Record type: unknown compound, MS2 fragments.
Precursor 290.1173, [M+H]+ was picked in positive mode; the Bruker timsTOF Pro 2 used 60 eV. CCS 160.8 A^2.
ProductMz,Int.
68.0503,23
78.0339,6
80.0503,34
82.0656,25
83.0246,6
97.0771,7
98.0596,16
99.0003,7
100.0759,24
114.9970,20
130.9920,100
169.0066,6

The [M+H]+ assignment implies a neutral mass of 290.1173 - 1.0073 = 289.1100 Da.
With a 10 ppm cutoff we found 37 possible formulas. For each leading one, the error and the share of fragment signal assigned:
C11H16F5NO2 -0.3 ppm, 81%
C10H17FN5O2P -1.3 ppm, 100%
C11H19N3O4S +1.4 ppm, 100%
C11H17ClFN5O -1.9 ppm, 90%
C7H12F5N7 +9.0 ppm, 88%
Fragment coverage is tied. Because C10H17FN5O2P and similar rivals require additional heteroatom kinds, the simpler C11H19N3O4S is chosen (+1.4 ppm; RDBE 4).
Fragment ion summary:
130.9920 C3H3N2O2S+, loss of C8H17NO2
114.9970 C3H3N2OS+, loss of C8H17NO3
100.0759 C5H10NO+, loss of C6H10N2O3S
98.0596 C5H8NO+, loss of C6H12N2O3S
82.0656 C5H8N+, loss of C6H12N2O4S
80.0503 C5H6N+, loss of C6H14N2O4S
68.0503 C4H6N+, loss of C7H14N2O4S
It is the C11H19N3O4S compound drawn as CCn1nccc1S(=O)(=O)N1CC(OC)CC1CO.
